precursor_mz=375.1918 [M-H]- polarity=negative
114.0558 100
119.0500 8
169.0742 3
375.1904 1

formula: C20H28N2O5
precursor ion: C20H27N2O5-
fragments: 119.0500 C8H7O-; 114.0558 C5H8NO2-
rdbe: 8
class: Organic acids and derivatives > Carboxylic acids and derivatives > Amino acids, peptides, and analogues
groups: carboxylic acid; amide; alcohol; benzene ring; pyrrolidine
smiles: CC(C)C(C(=O)N1CCCC1C(=O)O)N(C)C(=O)C(O)Cc1ccccc1
instrument: Orbitrap ID-X
collision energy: NCE 30%
